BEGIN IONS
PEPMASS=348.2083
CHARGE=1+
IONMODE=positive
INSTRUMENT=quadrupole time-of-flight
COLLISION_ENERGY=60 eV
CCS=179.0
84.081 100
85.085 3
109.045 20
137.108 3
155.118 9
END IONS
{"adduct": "[M+H]+", "formula": "C19H26FN3O2", "smiles": "Fc1ccc(CC(CC)NC(=O)NC2CCN(C3CCC3)C2=O)cc1"}
